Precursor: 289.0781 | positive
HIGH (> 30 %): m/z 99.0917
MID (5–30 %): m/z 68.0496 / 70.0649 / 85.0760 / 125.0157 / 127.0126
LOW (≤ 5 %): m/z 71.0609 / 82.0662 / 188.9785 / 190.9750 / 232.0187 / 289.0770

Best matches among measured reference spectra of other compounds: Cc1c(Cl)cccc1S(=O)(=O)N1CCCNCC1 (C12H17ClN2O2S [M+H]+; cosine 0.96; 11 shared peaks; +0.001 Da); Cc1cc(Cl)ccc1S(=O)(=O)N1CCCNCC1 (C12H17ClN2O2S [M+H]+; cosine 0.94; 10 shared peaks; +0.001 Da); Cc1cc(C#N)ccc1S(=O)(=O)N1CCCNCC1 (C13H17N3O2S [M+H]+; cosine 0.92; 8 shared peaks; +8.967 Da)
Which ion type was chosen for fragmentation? [M+H]+
Assigned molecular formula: C12H17ClN2O2S
Formula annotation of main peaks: 125.0157 C7H6Cl+, 99.0917 C5H11N2+, 68.0496 C4H6N+
Identify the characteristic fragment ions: 125.0157 = chlorobenzyl
Top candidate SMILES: Cc1ccc(Cl)cc1S(=O)(=O)N1CCCNCC1
MS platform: Bruker timsTOF Pro 2
CE: 40 eV
Collision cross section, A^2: 162.9
